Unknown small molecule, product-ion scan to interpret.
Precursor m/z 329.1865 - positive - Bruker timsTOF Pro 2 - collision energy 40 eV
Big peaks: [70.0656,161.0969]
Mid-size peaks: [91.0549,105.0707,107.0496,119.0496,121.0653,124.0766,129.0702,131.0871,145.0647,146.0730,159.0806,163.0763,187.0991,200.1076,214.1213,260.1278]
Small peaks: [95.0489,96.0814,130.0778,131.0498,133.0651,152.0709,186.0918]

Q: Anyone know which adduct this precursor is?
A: [M+H]+
Q: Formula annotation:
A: C19H24N2O3
Q: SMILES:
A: COc1cccc(C2CCCN2C(=O)C2CC(=O)N(C3CC3)C2)c1
Q: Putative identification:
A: 1-cyclopropyl-4-[2-(3-methoxyphenyl)pyrrolidine-1-carbonyl]pyrrolidin-2-one
